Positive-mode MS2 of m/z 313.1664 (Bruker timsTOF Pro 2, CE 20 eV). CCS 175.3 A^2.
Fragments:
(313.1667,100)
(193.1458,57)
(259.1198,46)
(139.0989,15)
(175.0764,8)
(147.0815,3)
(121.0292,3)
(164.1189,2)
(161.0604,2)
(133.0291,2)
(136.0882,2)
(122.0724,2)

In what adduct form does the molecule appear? [M+H]+. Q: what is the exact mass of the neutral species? 312.1586. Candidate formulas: C17H20N4O2 (+1.6 ppm), C13H25FO7 (+2.2 ppm), C13H28O6S (-4.9 ppm); 30 CHNOPSFCl formulas within 10 ppm. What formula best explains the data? C17H20N4O2. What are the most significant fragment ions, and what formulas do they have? 259.1198 C13H15N4O2+, 175.0764 C11H11O2+, 147.0815 C10H11O+, 139.0989 C6H11N4+, 121.0292 C7H5O2+. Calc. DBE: 10. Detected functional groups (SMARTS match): amide; benzene ring. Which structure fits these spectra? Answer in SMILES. O=C(NCc1nncn1C1CC1)c1ccccc1OCC1CC1. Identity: N-[(4-cyclopropyl-4H-1,2,4-triazol-3-yl)methyl]-2-(cyclopropylmethoxy)benzamide.
